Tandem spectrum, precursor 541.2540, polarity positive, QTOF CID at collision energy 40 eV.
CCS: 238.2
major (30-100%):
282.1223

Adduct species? [2M+Na]+
Monoisotopic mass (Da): 259.1321
State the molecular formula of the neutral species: C14H17N3O2
Ion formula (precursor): C28H34N6NaO4+
